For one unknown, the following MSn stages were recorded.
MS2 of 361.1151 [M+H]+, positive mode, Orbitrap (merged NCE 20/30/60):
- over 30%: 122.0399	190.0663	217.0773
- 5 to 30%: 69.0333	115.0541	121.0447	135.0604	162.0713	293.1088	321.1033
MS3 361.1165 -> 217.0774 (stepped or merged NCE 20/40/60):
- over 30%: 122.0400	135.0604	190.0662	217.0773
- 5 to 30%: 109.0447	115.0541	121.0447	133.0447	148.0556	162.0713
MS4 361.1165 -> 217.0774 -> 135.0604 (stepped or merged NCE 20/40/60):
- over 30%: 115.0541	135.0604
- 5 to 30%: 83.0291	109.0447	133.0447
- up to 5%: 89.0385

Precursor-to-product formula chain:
C19H16F3N2O2+ -(C7H6F2O)-> C12H10FN2O+
{"formula": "C19H15F3N2O2", "smiles": "O=C(NCCc1coc(-c2ccc(F)cc2)n1)C(F)(F)c1ccccc1"}
